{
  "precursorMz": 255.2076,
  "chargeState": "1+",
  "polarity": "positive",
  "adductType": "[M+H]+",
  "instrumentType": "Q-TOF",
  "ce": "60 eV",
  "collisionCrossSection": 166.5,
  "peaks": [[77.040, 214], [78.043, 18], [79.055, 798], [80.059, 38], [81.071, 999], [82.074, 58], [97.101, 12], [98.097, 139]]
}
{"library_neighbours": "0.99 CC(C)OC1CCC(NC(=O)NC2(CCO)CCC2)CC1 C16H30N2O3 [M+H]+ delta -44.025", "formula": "C14H26N2O2", "fragments": "81.071 C6H9+; 79.055 C6H7+; 77.040 C6H5+", "groups": "alcohol, urea", "smiles": "CC1CCC(NC(=O)NCC2CCCC2O)CC1"}
